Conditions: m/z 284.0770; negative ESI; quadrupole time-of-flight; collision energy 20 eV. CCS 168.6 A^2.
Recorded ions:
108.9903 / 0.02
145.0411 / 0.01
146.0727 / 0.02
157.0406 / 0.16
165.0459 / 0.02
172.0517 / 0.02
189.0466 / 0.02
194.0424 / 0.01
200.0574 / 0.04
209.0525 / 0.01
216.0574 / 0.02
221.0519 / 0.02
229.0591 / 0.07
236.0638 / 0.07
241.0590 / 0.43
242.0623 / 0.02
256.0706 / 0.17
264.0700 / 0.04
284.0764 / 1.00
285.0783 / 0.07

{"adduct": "[M-H]-", "formula": "C11H10F3N5O", "smiles": "O=C(CC(F)(F)F)Nc1ccc(Cc2nnn[nH]2)cc1"}
